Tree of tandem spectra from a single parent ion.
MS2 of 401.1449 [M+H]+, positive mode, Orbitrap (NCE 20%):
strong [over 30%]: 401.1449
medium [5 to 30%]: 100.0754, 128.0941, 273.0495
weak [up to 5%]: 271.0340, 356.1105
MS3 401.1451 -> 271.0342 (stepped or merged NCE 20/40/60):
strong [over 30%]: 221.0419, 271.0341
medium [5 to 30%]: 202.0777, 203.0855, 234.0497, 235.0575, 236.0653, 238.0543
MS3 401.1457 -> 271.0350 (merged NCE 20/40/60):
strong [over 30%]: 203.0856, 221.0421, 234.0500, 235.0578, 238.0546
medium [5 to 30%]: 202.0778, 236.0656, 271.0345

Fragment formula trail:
C22H26ClN2OS+ -(C6H14N2O)-> C16H12ClS+
C22H26ClN2OS+ -(C6H14N2O)-> C16H12ClS+
{"formula": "C22H25ClN2OS", "smiles": "OCCN1CCN(CCC=C2c3ccccc3Sc3ccc(Cl)cc32)CC1", "name": "Zuclopenthixol"}
